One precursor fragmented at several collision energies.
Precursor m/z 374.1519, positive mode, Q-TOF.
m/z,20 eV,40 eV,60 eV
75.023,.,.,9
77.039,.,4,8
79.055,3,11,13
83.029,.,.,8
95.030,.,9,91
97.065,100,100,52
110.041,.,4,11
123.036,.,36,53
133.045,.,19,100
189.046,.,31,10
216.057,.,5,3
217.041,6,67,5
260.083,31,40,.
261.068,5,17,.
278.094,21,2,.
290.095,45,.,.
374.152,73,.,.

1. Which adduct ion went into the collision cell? [M+H]+
2. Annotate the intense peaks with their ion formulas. 290.095 C14H13FN3O3+, 278.094 C13H13FN3O3+, 261.068 C13H10FN2O3+, 260.083 C13H11FN3O2+, 217.041 C11H6FN2O2+, 189.046 C10H6FN2O+, 97.065 C6H9O+, 95.030 C6H4F+
3. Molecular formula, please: C19H20FN3O4
4. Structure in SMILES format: O=C(c1ccc(=O)n(-c2ccccc2F)n1)N1CCOC2(CCCOC2)C1
